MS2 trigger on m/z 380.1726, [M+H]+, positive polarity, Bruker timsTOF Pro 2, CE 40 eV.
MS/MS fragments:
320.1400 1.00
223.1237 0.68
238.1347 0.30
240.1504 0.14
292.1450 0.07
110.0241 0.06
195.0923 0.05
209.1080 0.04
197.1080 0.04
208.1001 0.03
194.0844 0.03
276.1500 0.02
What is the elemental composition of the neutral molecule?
C20H21N5O3
Q: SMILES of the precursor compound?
O=C1CC(C(=O)N2CCC(c3nccc(-c4ccccc4)n3)CC2)NC(=O)N1
Name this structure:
(6S)-6-[4-(4-phenylpyrimidin-2-yl)piperidine-1-carbonyl]-1,3-diazinane-2,4-dione
